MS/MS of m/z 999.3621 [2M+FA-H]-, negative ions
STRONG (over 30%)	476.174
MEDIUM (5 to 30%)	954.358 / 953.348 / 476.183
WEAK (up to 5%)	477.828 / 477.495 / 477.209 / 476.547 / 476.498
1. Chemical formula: C28H23N5O3
2. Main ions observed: 476.174 C28H22N5O3-
3. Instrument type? Bruker timsTOF Pro 2
4. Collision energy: 20 eV
5. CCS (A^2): 291.8
